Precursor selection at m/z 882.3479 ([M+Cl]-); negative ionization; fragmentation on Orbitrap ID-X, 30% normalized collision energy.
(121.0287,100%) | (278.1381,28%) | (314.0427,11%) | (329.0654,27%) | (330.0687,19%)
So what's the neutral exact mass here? 847.3779. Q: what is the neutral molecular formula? C46H57NO14. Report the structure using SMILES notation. CCCCCC(=O)NC(c1ccccc1)C(O)C(=O)OC1CC2(O)C(OC(=O)c3ccccc3)C3C4(OC(C)=O)COC4CC(O)C3(C)C(=O)C(OC(C)=O)C(=C1C)C2(C)C. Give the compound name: Taxol C.
